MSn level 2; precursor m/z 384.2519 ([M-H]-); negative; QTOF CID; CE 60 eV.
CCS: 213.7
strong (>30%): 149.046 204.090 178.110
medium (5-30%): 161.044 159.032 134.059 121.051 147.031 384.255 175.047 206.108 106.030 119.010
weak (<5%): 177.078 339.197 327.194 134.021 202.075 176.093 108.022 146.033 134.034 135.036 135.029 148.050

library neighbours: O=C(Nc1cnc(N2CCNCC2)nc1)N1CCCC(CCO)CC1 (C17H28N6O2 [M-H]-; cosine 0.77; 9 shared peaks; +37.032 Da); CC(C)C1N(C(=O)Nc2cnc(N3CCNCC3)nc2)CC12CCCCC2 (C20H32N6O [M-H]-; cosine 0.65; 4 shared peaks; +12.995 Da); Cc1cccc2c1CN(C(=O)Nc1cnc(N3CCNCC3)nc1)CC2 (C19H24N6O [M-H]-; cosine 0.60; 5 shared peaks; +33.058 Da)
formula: C20H31N7O
smiles: C1C2CCC(C2)C1N1CCN(C(=O)Nc2cnc(N3CCNCC3)nc2)CC1
